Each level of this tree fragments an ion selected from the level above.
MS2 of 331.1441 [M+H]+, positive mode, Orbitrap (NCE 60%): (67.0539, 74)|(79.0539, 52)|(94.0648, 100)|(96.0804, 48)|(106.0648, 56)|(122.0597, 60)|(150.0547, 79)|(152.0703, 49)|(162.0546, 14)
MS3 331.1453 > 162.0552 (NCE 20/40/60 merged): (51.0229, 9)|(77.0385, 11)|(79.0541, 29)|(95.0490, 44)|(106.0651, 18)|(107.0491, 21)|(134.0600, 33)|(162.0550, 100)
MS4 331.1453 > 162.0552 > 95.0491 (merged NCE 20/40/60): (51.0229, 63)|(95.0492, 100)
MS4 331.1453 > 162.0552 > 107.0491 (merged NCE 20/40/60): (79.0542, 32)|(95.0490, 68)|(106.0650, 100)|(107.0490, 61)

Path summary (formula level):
C18H20FN2O3+ -(C9H12FNO)-> C9H8NO2+ -(C2HNO)-> C7H7O+
- Write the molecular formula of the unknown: C18H19FN2O3
- Proposed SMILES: O=C(c1coc(C2CCOCC2)n1)N1CCCc2ccc(F)cc21
